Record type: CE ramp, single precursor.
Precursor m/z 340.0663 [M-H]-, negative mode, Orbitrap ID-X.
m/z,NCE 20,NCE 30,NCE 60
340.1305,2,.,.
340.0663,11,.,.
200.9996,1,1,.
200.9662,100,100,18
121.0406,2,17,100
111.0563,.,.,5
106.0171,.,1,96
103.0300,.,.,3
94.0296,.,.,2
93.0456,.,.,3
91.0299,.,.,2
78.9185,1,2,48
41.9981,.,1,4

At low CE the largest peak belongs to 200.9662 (C6H6BrN2O-); by high CE, 121.0406 (C6H5N2O-) is largest.
{"fragments": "200.9662 C6H6BrN2O-, 121.0406 C6H5N2O-, 78.9185 Br-", "formula": "C14H20BrN3O2", "smiles": "CC(C)C1(CNC(=O)Nc2cc(=O)n(C)cc2Br)CC1", "name": "1-(5-bromo-1-methyl-2-oxo-1,2-dihydropyridin-4-yl)-3-{[1-(propan-2-yl)cyclopropyl]methyl}urea"}
